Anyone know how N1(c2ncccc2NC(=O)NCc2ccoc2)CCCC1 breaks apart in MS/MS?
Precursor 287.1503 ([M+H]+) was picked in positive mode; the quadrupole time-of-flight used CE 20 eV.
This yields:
(148.0515, 5.5) "C7H6N3O+"
(164.1188, 91.4) "C9H14N3+"
(190.0981, 100.0) "C10H12N3O+"
(287.1507, 39.3) "C15H19N4O2+"
